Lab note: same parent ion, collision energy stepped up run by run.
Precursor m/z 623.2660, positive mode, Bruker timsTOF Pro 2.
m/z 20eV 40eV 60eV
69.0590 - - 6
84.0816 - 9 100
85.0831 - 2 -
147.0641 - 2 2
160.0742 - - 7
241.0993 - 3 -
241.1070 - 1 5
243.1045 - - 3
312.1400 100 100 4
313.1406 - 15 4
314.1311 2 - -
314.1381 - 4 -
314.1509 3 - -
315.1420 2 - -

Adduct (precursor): [2M+H]+
Fragment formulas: 84.0816 C5H10N+
Give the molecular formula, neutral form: C14H21N3O3S
Putative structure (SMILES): Cc1cc(S(N)(=O)=O)cc(NC(=O)CN(C)C2CC2)c1C
